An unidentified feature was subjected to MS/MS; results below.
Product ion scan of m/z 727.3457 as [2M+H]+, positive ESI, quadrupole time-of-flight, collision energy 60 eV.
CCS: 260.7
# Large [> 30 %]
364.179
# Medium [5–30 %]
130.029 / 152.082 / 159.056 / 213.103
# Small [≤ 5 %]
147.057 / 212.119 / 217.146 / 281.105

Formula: C20H21N5O2
Name: 2-{3-[4-(azetidin-1-yl)-6-oxo-1,6-dihydropyridazin-1-yl]piperidine-1-carbonyl}benzonitrile
Smiles: N#Cc1ccccc1C(=O)N1CCCC(n2ncc(N3CCC3)cc2=O)C1
